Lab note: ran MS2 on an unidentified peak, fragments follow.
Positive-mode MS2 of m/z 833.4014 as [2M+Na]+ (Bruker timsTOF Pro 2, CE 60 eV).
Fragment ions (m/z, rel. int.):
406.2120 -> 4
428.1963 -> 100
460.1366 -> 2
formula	C21H28FN3O4
smiles	C1(C)(C)CC(NC(=O)c2cc(F)ccc2OC)CN(C(=O)CC2CCNC2=O)C1
name	N-{5,5-dimethyl-1-[2-(2-oxopyrrolidin-3-yl)acetyl]piperidin-3-yl}-5-fluoro-2-methoxybenzamide
